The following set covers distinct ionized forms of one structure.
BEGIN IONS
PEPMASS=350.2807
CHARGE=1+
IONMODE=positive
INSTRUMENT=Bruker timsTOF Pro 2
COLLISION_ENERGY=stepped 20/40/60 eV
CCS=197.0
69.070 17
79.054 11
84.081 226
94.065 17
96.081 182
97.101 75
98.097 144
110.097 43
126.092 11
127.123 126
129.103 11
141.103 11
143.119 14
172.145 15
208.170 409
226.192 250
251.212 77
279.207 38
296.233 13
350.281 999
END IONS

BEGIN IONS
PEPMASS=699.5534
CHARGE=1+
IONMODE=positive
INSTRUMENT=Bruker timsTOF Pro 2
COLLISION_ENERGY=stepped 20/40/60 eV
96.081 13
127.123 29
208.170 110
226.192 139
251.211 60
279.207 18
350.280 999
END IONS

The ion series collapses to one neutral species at 349.2734 from 350.2807 as [M+H]+; 349.2731 from 699.5534 as [2M+H]+.
Formula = C20H35N3O2
Fragments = from the [2M+H]+ precursor, 350.280 C20H36N3O2+, 251.211 C15H27N2O+, 226.192 C12H24N3O+, 208.170 C13H22NO+
Name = rac-2-({[(3R,4S)-1-(2-cyclohexylacetyl)-4-methylpyrrolidin-3-yl]methyl}amino)-N-(cyclopropylmethyl)acetamide
Smiles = CC1CN(C(=O)CC2CCCCC2)CC1CNCC(=O)NCC1CC1
